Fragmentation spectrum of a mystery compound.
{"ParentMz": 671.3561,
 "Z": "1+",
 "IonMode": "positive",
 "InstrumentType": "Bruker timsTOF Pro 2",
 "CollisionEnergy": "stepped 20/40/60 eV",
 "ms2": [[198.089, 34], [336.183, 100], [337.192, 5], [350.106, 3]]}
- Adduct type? [2M+H]+
- Write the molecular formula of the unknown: C19H21N5O
- What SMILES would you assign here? O=C(NCc1nnc2n1CCC2)c1cccn1CCc1ccccc1
